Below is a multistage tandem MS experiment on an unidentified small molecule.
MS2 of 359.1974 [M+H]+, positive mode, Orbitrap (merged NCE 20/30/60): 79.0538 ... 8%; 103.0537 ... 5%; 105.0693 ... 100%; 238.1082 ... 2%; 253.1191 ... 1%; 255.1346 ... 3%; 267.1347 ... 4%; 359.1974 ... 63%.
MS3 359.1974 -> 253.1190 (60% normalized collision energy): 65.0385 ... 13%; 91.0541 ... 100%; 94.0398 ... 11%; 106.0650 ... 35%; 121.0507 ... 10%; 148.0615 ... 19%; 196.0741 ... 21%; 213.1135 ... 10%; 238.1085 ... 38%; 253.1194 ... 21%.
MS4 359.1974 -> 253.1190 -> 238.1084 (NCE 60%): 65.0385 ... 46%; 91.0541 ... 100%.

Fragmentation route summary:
C21H23N6+ -(C8H10)-> C13H13N6+ -(HN)-> C13H12N5+
Formula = C21H22N6
Smiles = Cc1ccc(Nc2nc(NCc3ccc(C)cc3)nc3c2cnn3C)cc1
Name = 1-methyl-N~6~-(4-methylbenzyl)-N~4~-(4-methylphenyl)-1H-pyrazolo(3,4-d)pyrimidine-4,6-diamine
